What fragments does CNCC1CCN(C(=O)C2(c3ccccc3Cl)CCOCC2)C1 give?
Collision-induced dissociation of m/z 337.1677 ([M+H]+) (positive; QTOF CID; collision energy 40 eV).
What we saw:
125.0157|100;151.0318|49;195.0577|32;139.0315|31;177.0473|29;165.0472|27;142.0781|27;141.0706|9
Ion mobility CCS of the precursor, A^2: 174.5
